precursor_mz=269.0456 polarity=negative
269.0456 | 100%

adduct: [M-H]-
formula: C15H10O5
instrument: Orbitrap ID-X
collision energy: NCE 20%
